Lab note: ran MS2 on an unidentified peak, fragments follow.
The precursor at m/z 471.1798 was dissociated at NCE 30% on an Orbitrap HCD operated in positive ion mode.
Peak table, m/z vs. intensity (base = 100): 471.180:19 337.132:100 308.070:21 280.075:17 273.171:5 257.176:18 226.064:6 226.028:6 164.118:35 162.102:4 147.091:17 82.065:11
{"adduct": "[M+H]+", "neutral_mass": "470.1736", "precursor_ion": "C22H27N6O4S+", "fragments": "337.132 C15H21N4O3S+; 308.070 C13H14N3O4S+; 164.118 C9H14N3+", "formula": "C22H26N6O4S", "rdbe": "13", "groups": "amide, sulfonamide, pyridine, piperidine, piperazine, furan, pyrazole", "smiles": "O=C(C1CCN(S(=O)(=O)c2ccc(-c3ccn[nH]3)o2)CC1)N1CCN(c2ccccn2)CC1", "name": "1-(1-{[5-(1H-PYRAZOL-5-YL)FURAN-2-YL]SULFONYL}PIPERIDINE-4-CARBONYL)-4-(PYRIDIN-2-YL)PIPERAZINE"}
